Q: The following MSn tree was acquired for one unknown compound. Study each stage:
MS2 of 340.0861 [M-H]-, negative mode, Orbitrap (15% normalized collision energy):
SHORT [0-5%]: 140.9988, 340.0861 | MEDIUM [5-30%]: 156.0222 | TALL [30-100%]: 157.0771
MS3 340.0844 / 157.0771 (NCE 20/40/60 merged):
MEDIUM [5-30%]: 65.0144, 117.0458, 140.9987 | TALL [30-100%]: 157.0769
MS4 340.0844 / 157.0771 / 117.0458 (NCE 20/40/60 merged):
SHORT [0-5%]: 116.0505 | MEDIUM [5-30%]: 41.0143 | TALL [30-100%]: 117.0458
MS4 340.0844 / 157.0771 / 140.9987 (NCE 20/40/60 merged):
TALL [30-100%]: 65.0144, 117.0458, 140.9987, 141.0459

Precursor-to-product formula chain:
C18H15ClN3O2-, minus C8H6ClNO2 gives C10H9N2-, minus C3H4 gives C7H5N2-
1. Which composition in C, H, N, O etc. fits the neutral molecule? C18H16ClN3O2
2. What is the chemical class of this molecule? Quinolines and derivatives
3. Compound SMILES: O(C)c1ccc(Cl)cc1NC(=O)Nc1cc(C)nc2ccccc12
